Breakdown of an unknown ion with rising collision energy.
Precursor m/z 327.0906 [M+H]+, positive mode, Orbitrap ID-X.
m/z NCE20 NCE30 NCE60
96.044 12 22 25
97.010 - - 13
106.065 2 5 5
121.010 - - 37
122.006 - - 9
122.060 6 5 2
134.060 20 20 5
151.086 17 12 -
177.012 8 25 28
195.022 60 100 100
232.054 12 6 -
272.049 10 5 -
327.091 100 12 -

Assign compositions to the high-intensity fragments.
232.054 C11H10N3OS+, 177.012 C8H5N2OS+, 151.086 C8H11N2O+, 134.060 C8H8NO+, 96.044 C5H6NO+
Formula:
C16H14N4O2S
Structure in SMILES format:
O=C(c1cc(-c2cccs2)[nH]n1)N1CC(Oc2cccnc2)C1
